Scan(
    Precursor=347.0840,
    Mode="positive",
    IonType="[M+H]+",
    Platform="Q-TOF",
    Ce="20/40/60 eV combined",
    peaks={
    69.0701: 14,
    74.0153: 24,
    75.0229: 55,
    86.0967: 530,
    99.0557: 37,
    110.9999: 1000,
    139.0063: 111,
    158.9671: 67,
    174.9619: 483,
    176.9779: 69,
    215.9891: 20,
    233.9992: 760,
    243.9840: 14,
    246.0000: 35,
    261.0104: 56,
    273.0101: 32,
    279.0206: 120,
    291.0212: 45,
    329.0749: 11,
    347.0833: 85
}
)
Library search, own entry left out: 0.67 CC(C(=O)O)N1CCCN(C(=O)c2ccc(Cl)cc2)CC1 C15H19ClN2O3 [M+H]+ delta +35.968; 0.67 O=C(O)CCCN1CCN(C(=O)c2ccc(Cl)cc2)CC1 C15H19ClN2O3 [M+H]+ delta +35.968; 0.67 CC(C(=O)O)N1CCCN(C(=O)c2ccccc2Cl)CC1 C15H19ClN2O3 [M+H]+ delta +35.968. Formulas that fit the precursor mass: C19H16ClFO3 (-1.4 ppm), C13H19F4O2PS (-3.5 ppm), C14H19ClN2O4S (+3.8 ppm); 117 CHNOPSFCl formulas within 10 ppm. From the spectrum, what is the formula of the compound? C14H19ClN2O4S. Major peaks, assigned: 233.9992 C8H9ClNO3S+; 110.9999 C6H4Cl+; 86.0967 C5H12N+. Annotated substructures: amide, alcohol, sulfonamide, benzene ring, aryl chloride. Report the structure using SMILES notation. CC1(C)CC1NC(=O)C(CO)NS(=O)(=O)c1ccc(Cl)cc1.
